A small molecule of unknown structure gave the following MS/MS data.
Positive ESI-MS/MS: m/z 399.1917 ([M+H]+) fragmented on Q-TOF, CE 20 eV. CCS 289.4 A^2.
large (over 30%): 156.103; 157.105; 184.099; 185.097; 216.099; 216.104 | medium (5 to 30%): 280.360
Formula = C22H26N2O5
Smiles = COc1ccccc1Oc1ccc(NC(=O)C(C)NC(=O)C2CCOCC2)cc1
